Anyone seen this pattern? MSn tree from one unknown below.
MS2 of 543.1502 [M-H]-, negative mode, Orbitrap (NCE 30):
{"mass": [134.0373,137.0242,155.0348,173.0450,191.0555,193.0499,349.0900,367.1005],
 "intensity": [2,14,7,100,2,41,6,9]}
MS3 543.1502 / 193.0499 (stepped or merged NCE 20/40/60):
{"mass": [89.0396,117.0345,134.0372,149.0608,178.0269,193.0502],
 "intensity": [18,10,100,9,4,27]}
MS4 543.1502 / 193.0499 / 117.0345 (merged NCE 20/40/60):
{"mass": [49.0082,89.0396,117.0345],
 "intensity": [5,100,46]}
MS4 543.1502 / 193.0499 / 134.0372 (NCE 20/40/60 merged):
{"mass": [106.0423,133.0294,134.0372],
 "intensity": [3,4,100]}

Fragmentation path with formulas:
C27H27O12-, minus C17H18O8 gives C10H9O4-, minus C2H4O3 gives C8H5O-
C27H27O12-, minus C17H18O8 gives C10H9O4-, minus C2H3O2 gives C8H6O2-
Formula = C27H28O12
Np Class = Shikimates and Phenylpropanoids > Phenylpropanoids (C6-C3)
Smiles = COc1cc(C=CC(=O)OC2CC(O)(C(=O)O)CC(O)C2OC(=O)C=Cc2ccc(O)c(OC)c2)ccc1O
Name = 4,5-Diferuloylquinic acid
